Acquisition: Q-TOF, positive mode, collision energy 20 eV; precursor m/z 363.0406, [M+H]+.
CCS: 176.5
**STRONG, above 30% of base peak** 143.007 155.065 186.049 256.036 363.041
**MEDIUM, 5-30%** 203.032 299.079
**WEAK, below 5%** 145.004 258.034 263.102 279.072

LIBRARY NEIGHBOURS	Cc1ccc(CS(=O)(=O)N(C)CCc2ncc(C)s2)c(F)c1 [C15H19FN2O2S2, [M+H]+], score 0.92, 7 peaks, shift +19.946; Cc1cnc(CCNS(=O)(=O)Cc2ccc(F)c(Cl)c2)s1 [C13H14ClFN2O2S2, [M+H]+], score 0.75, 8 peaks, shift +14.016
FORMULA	C14H16ClFN2O2S2
FRAGMENTS	143.007 C7H5ClF+
SMILES	Cc1cnc(CCN(C)S(=O)(=O)Cc2cc(Cl)ccc2F)s1
NAME	1-(5-chloro-2-fluorophenyl)-N-methyl-N-[2-(5-methyl-1,3-thiazol-2-yl)ethyl]methanesulfonamide
